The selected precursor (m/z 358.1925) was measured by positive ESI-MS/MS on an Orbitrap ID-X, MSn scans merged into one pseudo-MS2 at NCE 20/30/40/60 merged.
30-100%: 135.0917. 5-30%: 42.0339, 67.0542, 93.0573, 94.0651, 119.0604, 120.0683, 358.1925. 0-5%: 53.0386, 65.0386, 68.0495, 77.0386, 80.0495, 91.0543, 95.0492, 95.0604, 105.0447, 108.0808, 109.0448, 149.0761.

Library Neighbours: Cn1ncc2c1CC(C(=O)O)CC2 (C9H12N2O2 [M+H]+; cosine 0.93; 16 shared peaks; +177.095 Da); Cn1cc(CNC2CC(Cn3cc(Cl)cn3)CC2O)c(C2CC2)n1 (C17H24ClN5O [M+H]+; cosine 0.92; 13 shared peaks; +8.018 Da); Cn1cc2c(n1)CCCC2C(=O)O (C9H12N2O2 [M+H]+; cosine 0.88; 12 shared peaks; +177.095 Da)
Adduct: [M+H]+
Formula: C20H24FN3O2
Groups: amide, benzene ring, pyrazole, aryl fluoride
Smiles: C1CC(C(=O)NC2CCCc3nn(C)cc32)(c2cccc(F)c2)CCO1
